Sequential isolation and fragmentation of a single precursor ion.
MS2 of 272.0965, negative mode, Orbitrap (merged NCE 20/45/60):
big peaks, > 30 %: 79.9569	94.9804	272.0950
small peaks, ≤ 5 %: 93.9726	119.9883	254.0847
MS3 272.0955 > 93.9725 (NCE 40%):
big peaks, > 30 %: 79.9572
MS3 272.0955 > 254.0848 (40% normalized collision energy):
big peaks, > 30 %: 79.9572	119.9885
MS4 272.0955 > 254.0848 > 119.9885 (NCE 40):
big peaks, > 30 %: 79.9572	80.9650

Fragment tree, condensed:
C12H18NO4S- -(C11H16NO)-> CH2O3S-
C12H18NO4S- -(H2O)-> C12H16NO3S- -(C9H12N)-> C3H4O3S-
Which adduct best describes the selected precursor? [M-H]-
Formula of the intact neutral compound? C12H19NO4S
Class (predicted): Benzenoids > Benzene and substituted derivatives > Toluenes
Molecule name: N-Ethyl-N-(2-hydroxy-3-sulfopropyl)-3-toluidine
2D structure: CCN(CC(O)CS(=O)(=O)O)c1cccc(C)c1
